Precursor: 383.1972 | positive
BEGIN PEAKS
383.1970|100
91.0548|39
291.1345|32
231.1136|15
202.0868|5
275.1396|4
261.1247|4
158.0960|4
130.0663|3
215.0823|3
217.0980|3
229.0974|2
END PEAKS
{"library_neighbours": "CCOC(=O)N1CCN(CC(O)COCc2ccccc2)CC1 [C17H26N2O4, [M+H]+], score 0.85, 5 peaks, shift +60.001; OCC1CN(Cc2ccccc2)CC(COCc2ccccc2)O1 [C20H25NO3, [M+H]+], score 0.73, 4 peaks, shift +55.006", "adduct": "[M+H]+", "neutral_mass": "382.1893", "candidate_formulas": "C22H26N2O4 (+1.7 ppm), C17H35ClN2OS2 (+5.2 ppm), C11H26N8O7 (-6.6 ppm), C12H30N8O2S2 (-8.9 ppm); 73 CHNOPSFCl formulas within 10 ppm", "formula": "C22H26N2O4", "fragments": "291.1345 C15H19N2O4+; 275.1396 C15H19N2O3+; 231.1136 C13H15N2O2+; 202.0868 C12H12NO2+; 91.0548 C7H7+", "smiles": "O=C1OCCN1c1cccc2c1CCN(CC(O)COCc1ccccc1)C2", "instrument": "Bruker timsTOF Pro 2", "collision_energy": "stepped 20/40/60 eV", "ccs": "186.6"}
